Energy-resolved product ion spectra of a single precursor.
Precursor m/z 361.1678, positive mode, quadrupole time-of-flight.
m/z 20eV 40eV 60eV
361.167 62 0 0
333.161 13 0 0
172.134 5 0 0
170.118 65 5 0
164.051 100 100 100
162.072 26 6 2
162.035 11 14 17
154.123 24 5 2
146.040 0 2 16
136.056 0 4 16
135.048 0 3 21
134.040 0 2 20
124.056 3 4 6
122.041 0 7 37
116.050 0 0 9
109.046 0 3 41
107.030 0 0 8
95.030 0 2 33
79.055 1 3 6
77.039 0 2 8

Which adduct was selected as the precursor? [M+H]+. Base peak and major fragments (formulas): 170.118 C9H16NO2+; 154.123 C9H16NO+; 109.046 C7H6F+; 95.030 C6H4F+. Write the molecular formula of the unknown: C18H21FN4O3. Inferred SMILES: O=C(c1cn(-c2ccc(F)cc2)nn1)N1CCOCC2(CCOCC2)C1.
